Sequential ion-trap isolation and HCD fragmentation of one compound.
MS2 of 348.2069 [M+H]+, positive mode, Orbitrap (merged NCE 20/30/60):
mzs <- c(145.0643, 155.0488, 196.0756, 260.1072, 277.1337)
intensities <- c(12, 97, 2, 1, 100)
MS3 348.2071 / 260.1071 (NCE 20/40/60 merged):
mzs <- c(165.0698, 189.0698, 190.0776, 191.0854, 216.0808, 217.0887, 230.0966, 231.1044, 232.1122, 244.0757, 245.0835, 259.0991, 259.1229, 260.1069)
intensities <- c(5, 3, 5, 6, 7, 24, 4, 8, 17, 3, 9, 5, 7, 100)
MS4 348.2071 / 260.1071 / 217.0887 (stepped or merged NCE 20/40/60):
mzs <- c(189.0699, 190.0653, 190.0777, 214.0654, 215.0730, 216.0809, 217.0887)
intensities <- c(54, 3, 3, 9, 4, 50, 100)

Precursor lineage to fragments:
C22H26N3O+, minus C4H12N2 gives C18H14NO+, minus C2H3O gives C16H11N+
What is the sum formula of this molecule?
C22H25N3O
SMILES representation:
Cn1cccc1C(CNC(=O)c1ccc2ccccc2c1)N1CCCC1
